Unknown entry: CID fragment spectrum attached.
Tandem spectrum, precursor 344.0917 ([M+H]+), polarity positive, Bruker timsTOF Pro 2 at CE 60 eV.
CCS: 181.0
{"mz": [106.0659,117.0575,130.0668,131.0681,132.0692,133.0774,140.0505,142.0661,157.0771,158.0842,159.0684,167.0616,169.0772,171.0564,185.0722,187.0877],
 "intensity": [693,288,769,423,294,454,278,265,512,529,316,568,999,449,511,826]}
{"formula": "C13H17N3O6S", "smiles": "COC(C)(C(=O)O)C(=O)Nc1ccc2c(c1)N(S(N)(=O)=O)CC2"}
